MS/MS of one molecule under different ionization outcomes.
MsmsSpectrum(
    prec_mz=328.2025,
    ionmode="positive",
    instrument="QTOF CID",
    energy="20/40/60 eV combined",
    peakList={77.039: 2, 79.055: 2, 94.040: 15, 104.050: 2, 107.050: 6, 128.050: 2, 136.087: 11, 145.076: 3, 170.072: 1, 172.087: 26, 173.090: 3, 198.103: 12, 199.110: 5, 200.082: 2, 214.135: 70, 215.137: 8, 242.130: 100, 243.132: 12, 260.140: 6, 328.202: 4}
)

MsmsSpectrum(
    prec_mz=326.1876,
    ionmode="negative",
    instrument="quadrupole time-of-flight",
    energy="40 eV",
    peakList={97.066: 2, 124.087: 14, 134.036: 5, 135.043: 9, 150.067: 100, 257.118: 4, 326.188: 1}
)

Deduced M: 327.1952 from 328.2025 as [M+H]+, 327.1949 from 326.1876 as [M-H]-.
1. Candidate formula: C19H25N3O2
2. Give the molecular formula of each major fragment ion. from the [M-H]- precursor, 257.118 C14H15N3O2-; 150.067 C7H8N3O-; 134.036 C6H4N3O-; 124.087 C6H10N3-
3. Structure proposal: CC(C)c1cc(NC(=O)C(OC2CCCC2)c2ccccc2)[nH]n1
4. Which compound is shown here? 2-(cyclopentyloxy)-2-phenyl-N-[3-(propan-2-yl)-1H-pyrazol-5-yl]acetamide
